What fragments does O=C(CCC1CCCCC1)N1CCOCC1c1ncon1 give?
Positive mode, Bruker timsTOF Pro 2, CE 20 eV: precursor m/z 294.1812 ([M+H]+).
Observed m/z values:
86.060: 31.7% | 93.070: 3.0% | 121.101: 33.6% | 139.112: 5.0% | 156.077: 100.0% | 294.181: 6.4%
CCS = 171.3
